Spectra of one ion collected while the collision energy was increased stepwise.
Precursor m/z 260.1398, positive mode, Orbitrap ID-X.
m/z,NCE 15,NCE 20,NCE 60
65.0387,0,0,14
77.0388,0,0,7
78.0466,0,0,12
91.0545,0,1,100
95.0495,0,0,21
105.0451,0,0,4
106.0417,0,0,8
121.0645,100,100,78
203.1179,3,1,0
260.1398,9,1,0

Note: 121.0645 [C8H9O+] is the top peak at low CE, replaced by 91.0545 [C7H7+] once the energy is high.
adduct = [M+H]+
fragments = 121.0645 C8H9O+; 95.0495 C6H7O+; 91.0545 C7H7+; 78.0466 C6H6+; 65.0387 C5H5+
formula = C14H17N3O2
smiles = COc1cccc(CN(C)C(=O)c2[nH]ncc2C)c1
